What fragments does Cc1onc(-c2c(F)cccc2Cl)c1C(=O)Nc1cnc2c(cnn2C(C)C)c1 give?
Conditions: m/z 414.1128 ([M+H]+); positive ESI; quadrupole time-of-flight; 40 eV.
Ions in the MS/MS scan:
Moderate, 5–30 % at m/z 372.0668 [C17H12ClFN5O2+], 212.0278 [C10H8ClFNO+], 203.0934, 195.9966 [C9H4ClFNO+], 288.0453.
Major, > 30 % at m/z 161.0465.
